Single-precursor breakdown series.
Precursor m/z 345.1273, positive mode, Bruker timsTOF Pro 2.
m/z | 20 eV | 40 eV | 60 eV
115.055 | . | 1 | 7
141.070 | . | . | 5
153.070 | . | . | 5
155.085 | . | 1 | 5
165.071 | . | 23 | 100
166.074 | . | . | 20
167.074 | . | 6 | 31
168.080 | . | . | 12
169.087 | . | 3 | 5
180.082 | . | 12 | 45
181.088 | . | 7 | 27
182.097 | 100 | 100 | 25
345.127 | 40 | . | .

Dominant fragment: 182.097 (C13H12N+) at low energy, 165.071 (C13H9+) at high energy.
1. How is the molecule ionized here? [M+H]+
2. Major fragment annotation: 182.097 C13H12N+; 180.082 C13H10N+; 165.071 C13H9+
3. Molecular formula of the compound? C18H20N2O3S
4. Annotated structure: O=C(CNc1ccccc1-c1ccccc1)NC1CCS(=O)(=O)C1
